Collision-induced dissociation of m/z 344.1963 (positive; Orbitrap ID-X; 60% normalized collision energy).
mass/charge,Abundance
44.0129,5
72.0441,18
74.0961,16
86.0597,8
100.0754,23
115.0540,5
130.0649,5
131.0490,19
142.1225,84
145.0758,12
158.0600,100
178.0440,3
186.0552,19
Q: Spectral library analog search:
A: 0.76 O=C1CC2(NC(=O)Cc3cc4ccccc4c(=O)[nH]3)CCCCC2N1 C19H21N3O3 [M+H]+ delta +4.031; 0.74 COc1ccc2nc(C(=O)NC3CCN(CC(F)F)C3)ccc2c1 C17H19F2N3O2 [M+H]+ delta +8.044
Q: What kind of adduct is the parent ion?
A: [M+H]+
Q: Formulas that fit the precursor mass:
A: C19H25N3O3 (-1.7 ppm), C10H27FN7O3P (-2.0 ppm), C14H25F4N3O2 (+2.1 ppm), C11H27ClFN7O2 (-2.5 ppm), C14H28F3N3OS (-4.4 ppm); 20 CHNOPSFCl formulas within 5 ppm
Q: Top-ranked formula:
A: C19H25N3O3
Q: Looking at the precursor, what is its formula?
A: C19H26N3O3+
Q: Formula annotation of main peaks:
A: 186.0552 C11H8NO2+; 158.0600 C10H8NO+; 142.1225 C8H16NO+; 100.0754 C5H10NO+; 86.0597 C4H8NO+; 74.0961 C4H12N+; 72.0441 C3H6NO+; 44.0129 CH2NO+
Q: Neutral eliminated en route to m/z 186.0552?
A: C8H18N2O
Q: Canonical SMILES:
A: CCN(CC)C(=O)CCCNC(=O)Cc1cc2ccccc2c(=O)[nH]1
